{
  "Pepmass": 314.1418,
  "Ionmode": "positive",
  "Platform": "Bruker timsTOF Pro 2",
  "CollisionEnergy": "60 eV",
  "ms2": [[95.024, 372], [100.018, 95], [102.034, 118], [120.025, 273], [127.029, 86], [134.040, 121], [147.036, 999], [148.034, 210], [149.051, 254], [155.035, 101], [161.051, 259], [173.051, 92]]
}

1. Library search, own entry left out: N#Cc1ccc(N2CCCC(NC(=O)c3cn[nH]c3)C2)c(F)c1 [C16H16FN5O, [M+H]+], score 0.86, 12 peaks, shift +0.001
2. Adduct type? [M+H]+
3. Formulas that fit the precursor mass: C16H16FN5O (+2.0 ppm), C12H24FNO5S (-4.5 ppm), C17H25Cl2N (-6.0 ppm); 34 CHNOPSFCl formulas within 10 ppm
4. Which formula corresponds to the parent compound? C16H16FN5O
5. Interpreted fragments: 161.051 C9H6FN2+, 149.051 C8H6FN2+, 147.036 C8H4FN2+, 134.040 C8H5FN+, 120.025 C7H3FN+, 102.034 C7H4N+, 100.018 C7H2N+, 95.024 C4H3N2O+
6. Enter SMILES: c1cc(N2CCCC(NC(=O)c3cc[nH]n3)C2)c(F)cc1C#N
